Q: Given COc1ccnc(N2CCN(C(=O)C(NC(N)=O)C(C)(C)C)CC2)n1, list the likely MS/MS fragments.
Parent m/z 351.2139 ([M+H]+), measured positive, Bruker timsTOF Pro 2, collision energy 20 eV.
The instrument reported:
strong, over 30%: 195.1246
medium, 5 to 30%: 129.1026, 308.2085, 351.2140
weak, up to 5%: 152.0820, 157.0972, 334.1879
Ion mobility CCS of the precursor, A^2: 178.5
